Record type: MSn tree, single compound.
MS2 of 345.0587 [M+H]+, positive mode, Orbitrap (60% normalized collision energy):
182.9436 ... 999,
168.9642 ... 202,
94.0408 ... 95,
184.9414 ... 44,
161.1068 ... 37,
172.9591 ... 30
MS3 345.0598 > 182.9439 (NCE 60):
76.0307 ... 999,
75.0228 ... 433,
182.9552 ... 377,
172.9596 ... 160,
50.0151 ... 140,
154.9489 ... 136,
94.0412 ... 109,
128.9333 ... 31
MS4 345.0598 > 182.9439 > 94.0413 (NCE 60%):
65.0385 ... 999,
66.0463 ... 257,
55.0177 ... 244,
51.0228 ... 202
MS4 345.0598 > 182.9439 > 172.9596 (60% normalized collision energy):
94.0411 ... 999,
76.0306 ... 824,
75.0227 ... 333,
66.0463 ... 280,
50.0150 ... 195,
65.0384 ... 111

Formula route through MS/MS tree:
C17H18BrN2O+ -(C10H14N2)-> C7H4BrO+
{"formula": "C17H17BrN2O", "smiles": "C1CCN(c2ccccc2NC(=O)c2ccccc2Br)C1", "name": "2-bromo-N-(2-pyrrolidin-1-ylphenyl)benzamide"}
